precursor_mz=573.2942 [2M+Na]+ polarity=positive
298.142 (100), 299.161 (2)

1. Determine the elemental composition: C16H21NO3
2. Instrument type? Bruker timsTOF Pro 2
3. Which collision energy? 60 eV
4. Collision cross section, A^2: 229.1
